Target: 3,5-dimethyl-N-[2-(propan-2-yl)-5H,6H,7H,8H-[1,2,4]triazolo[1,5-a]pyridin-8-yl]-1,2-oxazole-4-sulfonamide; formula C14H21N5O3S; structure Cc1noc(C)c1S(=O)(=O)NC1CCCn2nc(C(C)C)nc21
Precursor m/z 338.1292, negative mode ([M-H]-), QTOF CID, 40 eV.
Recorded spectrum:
338.130 <0.08> [C14H20N5O3S-], 243.091 <0.04> [C9H15N4O2S-], 179.128 <0.06>, 177.114 <0.03> [C9H13N4-], 175.098 <0.03>, 175.018 <0.05> [C5H7N2O3S-], 160.007 <0.06> [C5H6NO3S-], 136.088 <0.65> [C7H10N3-], 110.073 <1.00> [C5H8N3-], 96.046 <0.15> [C5H6NO-], 95.049 <0.09>, 94.041 <0.08> [C4H4N3-], 64.971 <0.02> [HO2S-], 63.963 <0.07> [O2S-]
CCS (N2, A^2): 176.7
